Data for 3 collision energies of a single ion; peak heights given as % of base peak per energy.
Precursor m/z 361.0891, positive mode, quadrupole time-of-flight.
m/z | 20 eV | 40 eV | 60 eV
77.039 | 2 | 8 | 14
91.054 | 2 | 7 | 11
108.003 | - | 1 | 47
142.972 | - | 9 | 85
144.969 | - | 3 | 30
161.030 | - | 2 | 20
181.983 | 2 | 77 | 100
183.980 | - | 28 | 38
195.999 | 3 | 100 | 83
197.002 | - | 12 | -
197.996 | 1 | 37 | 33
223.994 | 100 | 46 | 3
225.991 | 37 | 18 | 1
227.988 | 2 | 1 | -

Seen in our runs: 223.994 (C10H7ClNOS+) tops the low-energy scan, 181.983 (C8H5ClNS+) tops the high-energy scan.
adduct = [M+H]+
fragments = 223.994 C10H7ClNOS+; 195.999 C9H7ClNS+; 181.983 C8H5ClNS+; 161.030 C9H7NS+; 91.054 C7H7+; 77.039 C6H5+
formula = C17H17ClN4OS
smiles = C#CCCC1(CCNC(=O)CCc2nc3cc(Cl)ccc3s2)N=N1
